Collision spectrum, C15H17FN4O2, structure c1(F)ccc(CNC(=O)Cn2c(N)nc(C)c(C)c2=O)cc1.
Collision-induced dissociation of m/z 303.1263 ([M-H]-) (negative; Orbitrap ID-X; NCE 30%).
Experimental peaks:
# 30-100%
95.0609
# 5-30%
152.0822 178.0615 207.0567 285.1150 303.1258
# 0-5%
138.0665
